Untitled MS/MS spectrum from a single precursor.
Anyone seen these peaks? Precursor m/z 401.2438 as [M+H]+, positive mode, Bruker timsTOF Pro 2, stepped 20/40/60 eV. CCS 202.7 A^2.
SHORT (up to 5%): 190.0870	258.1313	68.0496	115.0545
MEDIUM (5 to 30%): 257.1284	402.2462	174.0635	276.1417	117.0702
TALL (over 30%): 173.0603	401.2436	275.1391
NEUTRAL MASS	400.2362
FRAGMENTS	275.1391 C15H19N2O3+, 257.1284 C15H17N2O2+, 190.0870 C11H12NO2+, 173.0603 C11H9O2+, 117.0702 C9H9+, 115.0545 C9H7+, 68.0496 C4H6N+
FORMULA	C23H32N2O4
RDBE	9
GROUPS	amide; alcohol; benzene ring; pyrrolidine; furan
SMILES	CCc1oc2ccccc2c1C(=O)NC1CN(C(=O)C(C)C(CC)CC)CC1O
